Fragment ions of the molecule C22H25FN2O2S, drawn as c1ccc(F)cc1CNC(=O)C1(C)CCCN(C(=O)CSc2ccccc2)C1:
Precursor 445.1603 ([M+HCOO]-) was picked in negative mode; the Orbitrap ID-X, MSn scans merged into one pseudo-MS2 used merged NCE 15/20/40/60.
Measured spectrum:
big peaks (> 30 %): 44.998	249.141 [C14H18FN2O-]	399.154 [C22H24FN2O2S-] | mid-size peaks (5–30 %): 95.030 [C6H4F-]	109.012 [C6H5S-]	149.006 [C8H5OS-]	180.083 [C10H11FNO-] | small peaks (≤ 5 %): 41.998 [CNO-]	71.967 [C2OS-]	75.024 [C6H3-]
